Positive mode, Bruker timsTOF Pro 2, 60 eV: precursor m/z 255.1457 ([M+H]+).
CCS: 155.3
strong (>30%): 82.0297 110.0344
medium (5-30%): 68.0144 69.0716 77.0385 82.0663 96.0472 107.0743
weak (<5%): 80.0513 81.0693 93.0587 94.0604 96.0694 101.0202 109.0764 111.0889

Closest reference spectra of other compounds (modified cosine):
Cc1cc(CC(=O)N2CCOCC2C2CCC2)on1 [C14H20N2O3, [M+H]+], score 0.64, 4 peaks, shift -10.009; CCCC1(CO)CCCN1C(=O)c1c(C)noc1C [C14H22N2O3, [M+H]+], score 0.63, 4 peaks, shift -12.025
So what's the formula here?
C11H18N4O3
Report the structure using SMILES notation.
CCC(CC)(CC(=O)O)NC(=O)c1cn(C)nn1
